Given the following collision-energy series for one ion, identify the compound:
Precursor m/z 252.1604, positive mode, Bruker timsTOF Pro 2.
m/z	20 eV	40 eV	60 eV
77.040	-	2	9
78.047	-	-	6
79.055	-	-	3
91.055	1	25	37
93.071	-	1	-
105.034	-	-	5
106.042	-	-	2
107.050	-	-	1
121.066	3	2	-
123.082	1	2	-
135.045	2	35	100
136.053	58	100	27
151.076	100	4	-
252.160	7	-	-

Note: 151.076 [C9H11O2+] is the top peak at low CE, replaced by 135.045 [C8H7O2+] once the energy is high.
Q: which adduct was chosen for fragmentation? [M+H]+. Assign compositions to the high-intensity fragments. 151.076 C9H11O2+, 136.053 C8H8O2+, 135.045 C8H7O2+, 91.055 C7H7+. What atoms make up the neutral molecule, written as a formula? C14H21NO3. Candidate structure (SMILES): COc1cccc(CNC2CCOCC2)c1OC.
